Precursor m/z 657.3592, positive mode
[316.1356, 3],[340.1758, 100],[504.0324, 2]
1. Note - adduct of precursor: [2M+Na]+
2. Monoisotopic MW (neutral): 317.1852
3. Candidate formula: C16H23N5O2
4. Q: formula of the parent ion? C32H46N10NaO4+
5. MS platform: Bruker timsTOF Pro 2
6. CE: 20 eV
7. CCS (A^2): 236.4
